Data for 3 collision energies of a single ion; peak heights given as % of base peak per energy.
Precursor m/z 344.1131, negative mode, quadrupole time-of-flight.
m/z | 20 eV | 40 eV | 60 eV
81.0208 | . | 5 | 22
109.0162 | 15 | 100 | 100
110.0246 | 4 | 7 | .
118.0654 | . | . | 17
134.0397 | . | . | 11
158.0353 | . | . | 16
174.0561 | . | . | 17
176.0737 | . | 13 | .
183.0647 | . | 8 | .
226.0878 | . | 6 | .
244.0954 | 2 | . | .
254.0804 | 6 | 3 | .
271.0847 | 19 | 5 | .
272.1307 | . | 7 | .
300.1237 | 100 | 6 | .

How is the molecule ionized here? [M-H]-. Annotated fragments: 300.1237 C17H18NO4-, 271.0847 C15H13NO4-, 176.0737 C10H10NO2-, 174.0561 C10H8NO2-, 118.0654 C8H8N-. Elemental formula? C18H19NO6. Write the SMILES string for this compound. CCOc1cc2c(cc1CNC(=O)c1ccc(C(=O)O)o1)OC(C)C2.
